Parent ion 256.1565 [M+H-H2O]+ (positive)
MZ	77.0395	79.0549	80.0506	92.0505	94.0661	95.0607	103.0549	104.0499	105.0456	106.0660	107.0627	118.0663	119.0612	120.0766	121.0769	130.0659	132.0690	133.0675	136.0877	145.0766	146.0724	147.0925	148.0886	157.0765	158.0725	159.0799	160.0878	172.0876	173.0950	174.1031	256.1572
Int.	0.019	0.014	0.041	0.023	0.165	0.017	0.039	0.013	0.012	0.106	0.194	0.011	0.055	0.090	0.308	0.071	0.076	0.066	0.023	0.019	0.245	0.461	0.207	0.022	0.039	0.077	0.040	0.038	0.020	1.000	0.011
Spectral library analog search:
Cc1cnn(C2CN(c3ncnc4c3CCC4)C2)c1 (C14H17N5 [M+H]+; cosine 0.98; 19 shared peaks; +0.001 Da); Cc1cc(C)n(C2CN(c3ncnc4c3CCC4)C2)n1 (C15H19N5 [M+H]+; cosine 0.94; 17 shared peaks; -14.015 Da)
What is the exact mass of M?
273.1590
Candidate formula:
C14H19N5O
Annotate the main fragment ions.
174.1031 C10H12N3+, 159.0799 C9H9N3+, 146.0724 C8H8N3+
Canonical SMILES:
Cc1cccc2c(NCCNC(=O)N(C)C)ncnc12
Annotated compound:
3,3-dimethyl-1-{2-[(8-methylquinazolin-4-yl)amino]ethyl}urea
MS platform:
Bruker timsTOF Pro 2
Collision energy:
40 eV
Collision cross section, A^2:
162.6
